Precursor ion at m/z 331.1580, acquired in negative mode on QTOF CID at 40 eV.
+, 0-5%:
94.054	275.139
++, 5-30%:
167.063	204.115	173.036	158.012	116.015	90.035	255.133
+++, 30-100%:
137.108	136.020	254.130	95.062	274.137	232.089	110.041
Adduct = [M-H]-
Neutral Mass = 332.1649
Formula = C17H21FN4O2
Fragments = 274.137 C15H17FN3O-, 254.130 C15H16N3O-, 232.089 C12H11FN3O-, 167.063 C8H8FN2O-, 137.108 C8H13N2-, 136.020 C7H3FNO-, 110.041 C6H5FN-, 95.062 C5H7N2-
Smiles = CCCn1nc(C)c(C(=O)Nc2ccc(F)c(C(=O)NC)c2)c1C
